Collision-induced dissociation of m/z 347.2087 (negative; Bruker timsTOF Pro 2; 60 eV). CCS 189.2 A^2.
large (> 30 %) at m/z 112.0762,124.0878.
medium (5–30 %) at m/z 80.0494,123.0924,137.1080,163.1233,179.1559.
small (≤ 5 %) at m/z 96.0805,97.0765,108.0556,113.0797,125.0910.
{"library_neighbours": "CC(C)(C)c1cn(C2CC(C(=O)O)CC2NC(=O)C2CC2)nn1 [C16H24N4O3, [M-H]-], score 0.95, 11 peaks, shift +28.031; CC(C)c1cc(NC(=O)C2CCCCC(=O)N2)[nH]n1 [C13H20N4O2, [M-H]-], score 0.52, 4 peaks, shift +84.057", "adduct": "[M-H]-", "formula": "C18H28N4O3", "fragments": "124.0878 C6H10N3-, 123.0924 C7H11N2-, 112.0762 C6H10NO-", "smiles": "CC(C)(C)c1cn(C2CC(C(=O)O)CC2NC(=O)C2CCCC2)nn1"}
